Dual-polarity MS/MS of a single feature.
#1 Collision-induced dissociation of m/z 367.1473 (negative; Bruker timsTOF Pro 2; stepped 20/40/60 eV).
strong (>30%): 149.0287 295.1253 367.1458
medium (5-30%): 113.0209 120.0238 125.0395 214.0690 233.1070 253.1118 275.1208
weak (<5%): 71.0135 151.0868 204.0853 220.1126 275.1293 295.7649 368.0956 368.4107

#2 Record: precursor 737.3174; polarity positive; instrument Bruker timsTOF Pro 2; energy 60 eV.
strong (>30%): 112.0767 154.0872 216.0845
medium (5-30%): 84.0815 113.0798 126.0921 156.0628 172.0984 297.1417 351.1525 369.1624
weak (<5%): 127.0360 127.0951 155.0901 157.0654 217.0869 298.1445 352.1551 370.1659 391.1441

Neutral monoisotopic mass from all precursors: 368.1546 from 367.1473 as [M-H]-; 368.1551 from 737.3174 as [2M+H]+.
{"formula": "C18H22F2N2O4", "fragments": "from the [M-H]- precursor, 214.0690 C10H10F2NO2-; 151.0868 C8H11N2O-; 149.0287 C8H4FNO-; 120.0238 C7H3FN-; 113.0209 C6H3F2-", "smiles": "c1(F)cccc(CN(CCC(=O)O)C(=O)C2CCN(C(C)=O)CC2)c1F", "name": "3-[1-(1-acetylpiperidin-4-yl)-N-[(2,3-difluorophenyl)methyl]formamido]propanoic acid"}
